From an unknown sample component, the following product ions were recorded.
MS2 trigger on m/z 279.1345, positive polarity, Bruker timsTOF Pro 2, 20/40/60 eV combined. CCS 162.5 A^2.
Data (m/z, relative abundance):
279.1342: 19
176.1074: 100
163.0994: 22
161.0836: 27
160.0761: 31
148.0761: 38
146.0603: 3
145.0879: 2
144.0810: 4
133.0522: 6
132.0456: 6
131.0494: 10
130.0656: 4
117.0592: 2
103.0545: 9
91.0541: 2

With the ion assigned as [M+H]+, the free molecule has mass 279.1345 - 1.0073 = 278.1272.
10 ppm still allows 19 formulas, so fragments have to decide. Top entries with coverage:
C14H18N2O4 +2.0 ppm, 96%
C8H19N6O3P +5.7 ppm, 93%
C12H15FN6O -6.9 ppm, 97%
Rather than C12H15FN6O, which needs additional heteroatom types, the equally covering C14H18N2O4 is selected (+2.0 ppm, RDBE 7).
Sub-formulas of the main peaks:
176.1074 C11H14NO+, loss of C3H5NO3
163.0994 C10H13NO+, loss of C4H6NO3
161.0836 C10H11NO+, loss of C4H8NO3
160.0761 C10H10NO+, loss of C4H9NO3
148.0761 C9H10NO+, loss of C5H9NO3
The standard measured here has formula C14H18N2O4 and structure COc1cccc2c1N(CC(=O)NCC(=O)O)CCC2.
